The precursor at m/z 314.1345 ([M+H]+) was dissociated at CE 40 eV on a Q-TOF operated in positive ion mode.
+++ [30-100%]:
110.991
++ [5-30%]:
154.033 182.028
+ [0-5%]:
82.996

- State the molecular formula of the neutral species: C14H20FN3O2S
- Assign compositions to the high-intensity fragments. 182.028 C8H8NO2S+
- Proposed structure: CN(CC(=O)N1CCNCC(C)(F)C1)C(=O)c1ccsc1
- Name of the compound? N-[2-(6-fluoro-6-methyl-1,4-diazepan-1-yl)-2-oxoethyl]-N-methylthiophene-3-carboxamide
